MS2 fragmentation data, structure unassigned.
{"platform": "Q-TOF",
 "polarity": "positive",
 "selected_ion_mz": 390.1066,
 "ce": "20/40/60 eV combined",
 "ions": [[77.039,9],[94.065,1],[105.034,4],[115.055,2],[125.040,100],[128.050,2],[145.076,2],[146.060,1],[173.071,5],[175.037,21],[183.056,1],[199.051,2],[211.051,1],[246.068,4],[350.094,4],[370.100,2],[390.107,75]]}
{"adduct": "[M+H]+", "neutral_mass": "389.0987", "precursor_ion": "C19H15F3N3O3+", "fragments": "175.037 C8H6F3O+; 125.040 C7H6FO+; 77.039 C6H5+", "diagnostic_ions": "77.039 = phenyl", "formula": "C19H14F3N3O3", "rdbe": "13", "groups": "amide; benzene ring; aryl fluoride", "smiles": "O=C(NCc1ccc(OC(F)F)c(F)c1)c1ccc(=O)n(-c2ccccc2)n1"}
